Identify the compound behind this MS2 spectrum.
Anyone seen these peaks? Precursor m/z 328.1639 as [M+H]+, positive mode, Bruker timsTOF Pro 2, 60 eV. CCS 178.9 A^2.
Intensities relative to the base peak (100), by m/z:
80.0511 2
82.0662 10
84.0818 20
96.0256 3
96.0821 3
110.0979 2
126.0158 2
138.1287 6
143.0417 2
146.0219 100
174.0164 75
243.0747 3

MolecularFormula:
C16H20F3N3O
2D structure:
O=C(NC1CCN(CC2CC2)CC1)c1ccc(C(F)(F)F)nc1
